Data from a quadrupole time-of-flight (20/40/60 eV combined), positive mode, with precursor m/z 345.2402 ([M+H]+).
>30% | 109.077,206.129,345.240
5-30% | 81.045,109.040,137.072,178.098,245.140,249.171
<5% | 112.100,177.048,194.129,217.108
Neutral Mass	344.2325
Precursor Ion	C18H29N6O+
Formula	C18H28N6O
Groups	amide; tertiary amine; imidazole; pyrazole
Smiles	CCn1ccnc1CN1CCCN(C(=O)c2cc(C)nn2CC)CC1
